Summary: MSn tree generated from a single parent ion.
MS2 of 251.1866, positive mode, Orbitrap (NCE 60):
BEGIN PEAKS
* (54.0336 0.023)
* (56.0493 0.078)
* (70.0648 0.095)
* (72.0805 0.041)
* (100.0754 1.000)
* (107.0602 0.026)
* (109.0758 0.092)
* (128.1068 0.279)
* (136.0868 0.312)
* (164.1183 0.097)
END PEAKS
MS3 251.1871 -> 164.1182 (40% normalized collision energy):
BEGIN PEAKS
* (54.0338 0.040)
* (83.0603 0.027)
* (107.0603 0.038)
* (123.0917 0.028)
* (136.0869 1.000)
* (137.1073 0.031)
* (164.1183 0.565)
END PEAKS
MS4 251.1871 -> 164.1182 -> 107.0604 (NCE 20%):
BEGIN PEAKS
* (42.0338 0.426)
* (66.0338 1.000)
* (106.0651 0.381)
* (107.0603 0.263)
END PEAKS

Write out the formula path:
C13H23N4O+ -(C4H9NO)-> C9H14N3+ -(C3H7N)-> C6H7N2+
Ion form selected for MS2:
[M+H]+
Which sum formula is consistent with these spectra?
C13H22N4O
Inferred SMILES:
Cc1cc(NCCCN2CCOCC2)nc(C)n1
